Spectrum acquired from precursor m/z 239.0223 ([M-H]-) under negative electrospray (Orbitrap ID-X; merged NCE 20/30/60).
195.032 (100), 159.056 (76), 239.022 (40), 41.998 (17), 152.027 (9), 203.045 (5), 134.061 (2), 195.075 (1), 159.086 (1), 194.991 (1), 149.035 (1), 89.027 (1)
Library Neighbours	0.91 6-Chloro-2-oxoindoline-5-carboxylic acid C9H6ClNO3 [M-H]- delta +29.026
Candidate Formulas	C8H5FN4O4 (+0.4 ppm), C8H11ClF2N2S (-1.6 ppm), C10H9ClN2O3 (-2.5 ppm); 9 CHNOPSFCl formulas within 5 ppm
Formula	C10H9ClN2O3
Precursor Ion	C10H8ClN2O3-
Fragments	203.045 C10H7N2O3-, 195.032 C9H8ClN2O-, 159.056 C9H7N2O-, 152.027 C8H7ClN-, 41.998 CNO-
Rdbe	7
Smiles	O=C(O)c1ccc(Cl)c(N2CCNC2=O)c1
Name	4-chloro-3-(2-oxoimidazolidin-1-yl)benzoic acid
